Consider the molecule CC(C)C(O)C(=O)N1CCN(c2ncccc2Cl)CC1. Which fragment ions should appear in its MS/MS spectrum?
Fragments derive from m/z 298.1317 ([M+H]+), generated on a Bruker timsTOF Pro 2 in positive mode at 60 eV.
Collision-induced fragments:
155.0378 <100>(C7H8ClN2+) 153.0218 <13>(C7H6ClN2+) 129.0220 <22>(C5H6ClN2+) 128.0268 <22> 119.0612 <24>(C7H7N2+) 111.9957 <61>(C5H3ClN+) 92.0501 <6>(C6H6N+) 76.0190 <5>(C5H2N+)
CCS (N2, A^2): 164.0
